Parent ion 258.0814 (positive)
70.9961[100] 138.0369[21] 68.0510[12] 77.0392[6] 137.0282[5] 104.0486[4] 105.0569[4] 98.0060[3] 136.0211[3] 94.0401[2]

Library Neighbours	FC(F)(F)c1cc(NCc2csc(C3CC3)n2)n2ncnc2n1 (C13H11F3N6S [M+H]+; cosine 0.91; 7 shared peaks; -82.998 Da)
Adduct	[M+H]+
Formula	C12H11N5S
Precursor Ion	C12H12N5S+
Smiles	c1(C2CC2)nc(CNc2ncncc2C#N)cs1
Name	4-{[(2-cyclopropyl-1,3-thiazol-4-yl)methyl]amino}pyrimidine-5-carbonitrile
Instrument	Bruker timsTOF Pro 2
Collision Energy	60 eV
Ccs	161.9
